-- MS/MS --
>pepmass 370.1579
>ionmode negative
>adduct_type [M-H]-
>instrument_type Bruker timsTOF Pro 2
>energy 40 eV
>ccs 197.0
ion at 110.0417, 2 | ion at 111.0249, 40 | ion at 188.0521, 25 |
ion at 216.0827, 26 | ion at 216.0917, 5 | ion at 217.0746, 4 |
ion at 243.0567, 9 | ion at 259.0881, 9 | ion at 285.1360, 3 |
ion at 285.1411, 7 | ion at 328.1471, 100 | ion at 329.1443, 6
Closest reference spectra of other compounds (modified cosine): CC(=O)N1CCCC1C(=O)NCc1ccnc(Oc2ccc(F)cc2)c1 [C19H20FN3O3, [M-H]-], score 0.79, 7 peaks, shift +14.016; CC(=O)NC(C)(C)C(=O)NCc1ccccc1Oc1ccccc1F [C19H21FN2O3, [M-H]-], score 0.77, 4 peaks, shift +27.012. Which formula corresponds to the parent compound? C20H22FN3O3. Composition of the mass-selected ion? C20H21FN3O3-. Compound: 1-acetyl-N-{[6-(3-fluorophenoxy)pyridin-3-yl]methyl}piperidine-3-carboxamide. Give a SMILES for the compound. c1ccc(Oc2ccc(CNC(=O)C3CCCN(C(C)=O)C3)cn2)cc1F.
